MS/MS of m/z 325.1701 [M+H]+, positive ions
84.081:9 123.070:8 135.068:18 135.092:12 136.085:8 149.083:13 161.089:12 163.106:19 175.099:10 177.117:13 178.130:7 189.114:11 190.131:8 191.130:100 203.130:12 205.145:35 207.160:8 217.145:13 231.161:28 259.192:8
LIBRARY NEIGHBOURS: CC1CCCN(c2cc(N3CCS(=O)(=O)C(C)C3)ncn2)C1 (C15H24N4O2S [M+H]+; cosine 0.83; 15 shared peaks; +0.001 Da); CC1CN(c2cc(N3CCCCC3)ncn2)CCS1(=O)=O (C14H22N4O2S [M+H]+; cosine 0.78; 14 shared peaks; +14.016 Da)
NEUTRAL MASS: 324.1620
FORMULA: C15H24N4O2S
FRAGMENTS: 231.161 C13H19N4+; 205.145 C11H17N4+; 191.130 C10H15N4+
DIAGNOSTIC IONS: 84.081 = tetrahydropyridinium (piperidine type)
RDBE: 6
SMILES: CC1CCN(c2cc(N3CCCCC3)ncn2)CCS1(=O)=O
NAME: 7-methyl-4-[6-(piperidin-1-yl)pyrimidin-4-yl]-1lambda6,4-thiazepane-1,1-dione
INSTRUMENT: Bruker timsTOF Pro 2
COLLISION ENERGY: 60 eV
CCS: 177.8
